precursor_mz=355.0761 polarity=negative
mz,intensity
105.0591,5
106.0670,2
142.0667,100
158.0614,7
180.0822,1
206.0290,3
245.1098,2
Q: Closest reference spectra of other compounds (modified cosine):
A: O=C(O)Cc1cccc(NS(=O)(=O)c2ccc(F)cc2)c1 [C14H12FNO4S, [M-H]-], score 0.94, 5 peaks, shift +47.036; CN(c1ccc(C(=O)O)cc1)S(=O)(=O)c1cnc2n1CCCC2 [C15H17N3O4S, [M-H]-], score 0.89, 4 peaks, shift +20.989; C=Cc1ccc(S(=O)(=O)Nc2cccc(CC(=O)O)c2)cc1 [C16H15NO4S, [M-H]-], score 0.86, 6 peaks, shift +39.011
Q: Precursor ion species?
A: [M-H]-
Q: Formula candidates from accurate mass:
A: C18H16N2O4S (+0.8 ppm), C10H15ClF2N6O4 (+6.3 ppm), C14H22ClFO5S (-7.5 ppm); 126 CHNOPSFCl formulas within 10 ppm
Q: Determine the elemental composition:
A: C18H16N2O4S
Q: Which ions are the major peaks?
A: 142.0667 C10H8N-; 105.0591 C7H7N-
Q: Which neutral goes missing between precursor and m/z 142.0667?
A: C8H7NO4S
Q: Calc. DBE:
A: 12
Q: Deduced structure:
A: Cc1ccc(S(=O)(=O)Nc2cccc(CC(=O)O)c2)c2cccnc12
Q: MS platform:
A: Bruker timsTOF Pro 2
Q: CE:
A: 60 eV
Q: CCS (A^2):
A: 180.9
